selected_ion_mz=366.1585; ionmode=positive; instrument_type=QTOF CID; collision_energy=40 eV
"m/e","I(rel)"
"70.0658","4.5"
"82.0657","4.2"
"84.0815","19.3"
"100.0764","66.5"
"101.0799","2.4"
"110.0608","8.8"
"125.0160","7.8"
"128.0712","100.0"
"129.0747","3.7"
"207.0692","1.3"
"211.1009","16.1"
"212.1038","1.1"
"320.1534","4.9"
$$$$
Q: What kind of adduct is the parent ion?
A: [M+H]+
Q: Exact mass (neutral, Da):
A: 365.1506
Q: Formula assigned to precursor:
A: C18H25ClN3O3+
Q: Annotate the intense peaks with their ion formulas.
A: 128.0712 C6H10NO2+; 100.0764 C5H10NO+; 84.0815 C5H10N+
Q: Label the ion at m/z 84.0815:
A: C5H10N+
Q: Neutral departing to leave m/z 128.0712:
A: C12H15ClN2O
Q: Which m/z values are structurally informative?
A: 125.0160 = chlorobenzyl, 70.0658 = pyrrolinium (proline/pyrrolidine immonium)
Q: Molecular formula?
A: C18H24ClN3O3
Q: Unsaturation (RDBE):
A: 8
Q: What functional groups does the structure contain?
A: carboxylic acid, amide, tertiary amine, benzene ring, piperazine, pyrrolidine, aryl chloride
Q: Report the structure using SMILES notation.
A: O=C(O)C1CCCN1CC(=O)N1CCN(Cc2cccc(Cl)c2)CC1
